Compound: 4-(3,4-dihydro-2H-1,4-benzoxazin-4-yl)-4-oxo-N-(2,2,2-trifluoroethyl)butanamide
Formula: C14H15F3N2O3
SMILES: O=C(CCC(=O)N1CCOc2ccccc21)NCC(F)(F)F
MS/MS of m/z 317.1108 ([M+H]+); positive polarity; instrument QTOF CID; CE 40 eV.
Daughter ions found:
{"Mz": [126.017,134.060,136.076,154.048,162.039,182.043,190.087,218.082], "relInt": [23,21,33,23,100,33,27,27]}
Ion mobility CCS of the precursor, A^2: 168.1
